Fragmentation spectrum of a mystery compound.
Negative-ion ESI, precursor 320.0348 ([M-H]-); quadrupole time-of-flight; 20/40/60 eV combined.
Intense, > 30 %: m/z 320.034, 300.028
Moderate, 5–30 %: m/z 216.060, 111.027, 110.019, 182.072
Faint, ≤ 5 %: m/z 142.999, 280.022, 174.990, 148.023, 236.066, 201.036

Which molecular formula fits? C11H13F2N3O2S2. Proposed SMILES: Cc1cc(S(=O)(=O)Nc2c(C(F)F)n[nH]c2C)c(C)s1.
